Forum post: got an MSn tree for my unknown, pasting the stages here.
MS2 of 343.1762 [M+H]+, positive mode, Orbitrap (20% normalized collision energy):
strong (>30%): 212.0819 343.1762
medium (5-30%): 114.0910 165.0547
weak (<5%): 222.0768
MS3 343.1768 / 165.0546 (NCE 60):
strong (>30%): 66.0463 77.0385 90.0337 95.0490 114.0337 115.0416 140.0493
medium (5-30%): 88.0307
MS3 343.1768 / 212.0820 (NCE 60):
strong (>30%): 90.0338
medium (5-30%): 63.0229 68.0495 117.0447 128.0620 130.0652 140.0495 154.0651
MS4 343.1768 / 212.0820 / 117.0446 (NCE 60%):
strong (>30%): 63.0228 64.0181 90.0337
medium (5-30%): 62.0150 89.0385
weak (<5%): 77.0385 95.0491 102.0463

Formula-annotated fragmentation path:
C18H23N4O3+, minus C6H13NO2 gives C12H10N3O+
Q: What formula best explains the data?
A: C18H22N4O3
Q: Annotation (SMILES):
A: n1c(-c2ccc(C(=O)N3CCOCC3CCO)cc2)n[nH]c1C1CC1
